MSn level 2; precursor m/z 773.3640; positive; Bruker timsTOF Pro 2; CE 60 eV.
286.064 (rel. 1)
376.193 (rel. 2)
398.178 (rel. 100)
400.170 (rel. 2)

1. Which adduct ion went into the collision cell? [2M+Na]+
2. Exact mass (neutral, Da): 375.1868
3. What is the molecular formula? C21H29NO3S
4. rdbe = 8
